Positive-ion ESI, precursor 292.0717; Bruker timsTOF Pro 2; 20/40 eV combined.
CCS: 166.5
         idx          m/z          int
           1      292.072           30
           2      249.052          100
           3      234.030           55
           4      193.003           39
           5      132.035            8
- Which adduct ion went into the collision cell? [M+Na]+
- Candidate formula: C13H16ClNO3
- Fragment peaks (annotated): 249.052 C11H13ClNNaO2+, 234.030 C10H10ClNNaO2+
- Which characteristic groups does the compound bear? carboxylic acid, amide, benzene ring, aryl chloride
- Can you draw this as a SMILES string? CCC(C(=O)O)N(C)C(=O)c1ccc(C)cc1Cl
